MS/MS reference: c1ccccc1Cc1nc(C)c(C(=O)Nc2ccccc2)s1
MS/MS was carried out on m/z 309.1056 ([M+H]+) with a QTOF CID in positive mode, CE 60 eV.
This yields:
strong (>30%): 70.9950 72.0028 91.0546 112.0220 121.0109
medium (5-30%): 77.0384 85.0103 104.0498 111.0145 128.0498 132.0449 146.0606
